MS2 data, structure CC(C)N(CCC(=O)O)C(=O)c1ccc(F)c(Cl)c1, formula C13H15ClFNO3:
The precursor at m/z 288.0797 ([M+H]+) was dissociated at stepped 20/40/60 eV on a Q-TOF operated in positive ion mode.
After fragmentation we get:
156.9858 (100, C7H3ClFO+), 128.9909 (47, C6H3ClF+), 228.0597 (12, C11H12ClFNO+), 228.0229 (9, C10H8ClFNO2+), 108.9844 (9, C6H2Cl+), 270.0704 (8, C13H14ClFNO2+), 186.0124 (3, C8H6ClFNO+)
